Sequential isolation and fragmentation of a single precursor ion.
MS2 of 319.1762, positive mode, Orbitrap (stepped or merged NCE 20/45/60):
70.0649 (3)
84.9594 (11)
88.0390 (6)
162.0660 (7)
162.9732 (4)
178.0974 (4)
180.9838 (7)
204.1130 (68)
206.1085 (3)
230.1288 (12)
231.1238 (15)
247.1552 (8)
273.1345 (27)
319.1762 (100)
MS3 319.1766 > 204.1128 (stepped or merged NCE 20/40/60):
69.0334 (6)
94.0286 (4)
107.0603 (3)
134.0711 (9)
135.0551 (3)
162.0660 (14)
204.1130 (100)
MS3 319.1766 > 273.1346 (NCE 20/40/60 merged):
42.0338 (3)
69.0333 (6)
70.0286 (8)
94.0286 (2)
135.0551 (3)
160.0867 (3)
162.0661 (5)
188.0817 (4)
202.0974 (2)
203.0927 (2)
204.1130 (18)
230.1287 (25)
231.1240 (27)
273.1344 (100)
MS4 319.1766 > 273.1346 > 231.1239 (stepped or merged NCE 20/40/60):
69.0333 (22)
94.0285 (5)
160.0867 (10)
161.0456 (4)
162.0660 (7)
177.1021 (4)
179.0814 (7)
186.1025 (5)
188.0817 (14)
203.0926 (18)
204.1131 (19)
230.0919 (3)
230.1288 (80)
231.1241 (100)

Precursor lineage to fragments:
C16H23N4O3+ -(C5H9NO2)-> C11H14N3O+
C16H23N4O3+ -(C2H6O)-> C14H17N4O2+ -(C2H2O)-> C12H15N4O+
ADDUCT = [M+H]+
FORMULA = C16H22N4O3
NAME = ethyl 4-(7-methyl-5-oxo-5,6,7,8-tetrahydroquinazolin-2-yl)piperazine-1-carboxylate
SMILES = C(C)OC(=O)N1CCN(c2ncc3c(n2)CC(C)CC3=O)CC1
